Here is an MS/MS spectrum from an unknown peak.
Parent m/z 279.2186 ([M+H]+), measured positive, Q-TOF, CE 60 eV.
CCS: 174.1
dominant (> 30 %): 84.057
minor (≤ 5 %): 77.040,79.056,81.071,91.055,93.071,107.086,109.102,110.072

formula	C15H26N4O
smiles	CC(NC(=O)CC(C)C1CCCCC1)c1nncn1C
